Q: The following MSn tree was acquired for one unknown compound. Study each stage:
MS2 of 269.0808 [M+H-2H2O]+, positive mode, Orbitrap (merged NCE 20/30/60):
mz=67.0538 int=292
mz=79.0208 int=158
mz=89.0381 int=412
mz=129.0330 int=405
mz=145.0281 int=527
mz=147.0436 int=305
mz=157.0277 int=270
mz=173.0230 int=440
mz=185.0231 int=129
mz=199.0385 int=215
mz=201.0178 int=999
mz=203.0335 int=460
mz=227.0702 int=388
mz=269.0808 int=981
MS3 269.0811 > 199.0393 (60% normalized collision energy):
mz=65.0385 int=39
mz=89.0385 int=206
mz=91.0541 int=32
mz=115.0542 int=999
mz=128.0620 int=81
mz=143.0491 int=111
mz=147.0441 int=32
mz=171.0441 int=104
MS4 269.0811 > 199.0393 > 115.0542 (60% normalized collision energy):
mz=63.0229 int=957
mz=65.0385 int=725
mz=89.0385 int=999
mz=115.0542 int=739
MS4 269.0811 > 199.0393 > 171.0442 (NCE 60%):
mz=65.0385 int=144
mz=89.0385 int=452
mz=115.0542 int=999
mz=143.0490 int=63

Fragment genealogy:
C16H13O4+ -(C4H6O)-> C12H7O3+ -(CO)-> C11H7O2+
FORMULA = C16H16O6
CLASS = Coumarins and derivatives / Furanocoumarins
NP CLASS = Shikimates and Phenylpropanoids; Coumarins
NAME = Heraclenol
SMILES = c1cc2cc3ccoc3c(OCC(O)C(C)(C)O)c2oc1=O
